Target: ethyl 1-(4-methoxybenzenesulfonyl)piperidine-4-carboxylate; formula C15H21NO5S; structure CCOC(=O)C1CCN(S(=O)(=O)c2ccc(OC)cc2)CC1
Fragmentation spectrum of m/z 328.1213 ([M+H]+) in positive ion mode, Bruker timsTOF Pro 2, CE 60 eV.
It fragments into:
strong (>30%): 77.0387 92.0259
medium (5-30%): 79.0541 82.0652 95.0492 107.0495 123.0444
weak (<5%): 63.0233 64.0310 135.0555
